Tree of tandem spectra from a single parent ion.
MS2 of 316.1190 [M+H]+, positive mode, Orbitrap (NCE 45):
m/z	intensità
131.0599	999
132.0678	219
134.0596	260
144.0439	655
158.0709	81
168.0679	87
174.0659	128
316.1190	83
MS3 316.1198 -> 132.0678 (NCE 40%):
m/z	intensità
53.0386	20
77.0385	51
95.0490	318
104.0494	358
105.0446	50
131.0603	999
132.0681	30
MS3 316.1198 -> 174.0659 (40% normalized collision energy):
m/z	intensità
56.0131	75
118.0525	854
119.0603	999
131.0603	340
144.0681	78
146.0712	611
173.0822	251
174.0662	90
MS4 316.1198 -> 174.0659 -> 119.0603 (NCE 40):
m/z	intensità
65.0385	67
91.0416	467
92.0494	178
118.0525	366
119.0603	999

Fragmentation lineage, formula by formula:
C18H14N5O+ -(C10H6N3O)-> C8H8N2+
1. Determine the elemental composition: C18H13N5O
2. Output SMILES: c1cc(-c2nc(Cn3cnc4ccccc43)no2)c2[nH]ccc2c1
